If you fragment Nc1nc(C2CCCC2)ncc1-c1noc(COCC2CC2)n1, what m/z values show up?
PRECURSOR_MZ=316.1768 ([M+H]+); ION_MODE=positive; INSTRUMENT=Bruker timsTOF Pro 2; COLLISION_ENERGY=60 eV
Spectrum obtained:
major (>30%)	189.114,147.067
moderate (5-30%)	205.111,204.125,161.081,159.067,134.059,94.041
Ion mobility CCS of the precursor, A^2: 185.1
